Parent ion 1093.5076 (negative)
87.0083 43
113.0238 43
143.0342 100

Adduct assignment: [M+HCOO]-. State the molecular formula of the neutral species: C50H80O23. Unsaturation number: 11. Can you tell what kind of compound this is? Steroids and steroid derivatives. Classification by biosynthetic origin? Terpenoids / Steroids / Spirostane steroids. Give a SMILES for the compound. CC1CCC2(OC1)OC1CC3C4CCC5CC(OC6OC(CO)C(OC7OC(CO)C(O)C(OC8OCC(O)C(O)C8O)C7OC7OC(CO)C(O)C(O)C7O)C(O)C6O)CCC5(C)C4CC(=O)C3(C)C1C2C. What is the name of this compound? Terrestrosin D. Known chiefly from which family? Zygophyllaceae. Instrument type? Orbitrap ID-X. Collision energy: 20% (normalized).
